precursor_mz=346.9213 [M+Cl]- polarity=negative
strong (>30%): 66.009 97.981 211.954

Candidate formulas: C8H4ClF3N4S2 (+0.3 ppm), C8H4ClF2N2O5P (+1.5 ppm), C8H9O7PS2 (-2.7 ppm), C7H3ClF2N4O4S (-4.0 ppm), C13F4O3S (+4.7 ppm); 26 CHNOPSFCl formulas within 5 ppm
MolecularFormula: C8H4ClF3N4S2
Structural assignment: s1c(N)nnc1Sc1ncc(C(F)(F)F)cc1Cl
MS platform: Orbitrap ID-X
Which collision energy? NCE 15/20/60 merged
